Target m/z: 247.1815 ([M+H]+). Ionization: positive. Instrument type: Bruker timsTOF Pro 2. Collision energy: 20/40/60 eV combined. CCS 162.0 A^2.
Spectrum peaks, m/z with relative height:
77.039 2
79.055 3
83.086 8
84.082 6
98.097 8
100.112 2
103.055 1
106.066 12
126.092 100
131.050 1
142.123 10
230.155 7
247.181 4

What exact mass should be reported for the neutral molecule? 246.1732
Report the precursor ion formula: C15H23N2O+
Which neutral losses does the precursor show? H3N (ammonia) to 230.155
State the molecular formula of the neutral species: C15H22N2O
2D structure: CC1CCCN(C(=O)CC(N)c2ccccc2)C1
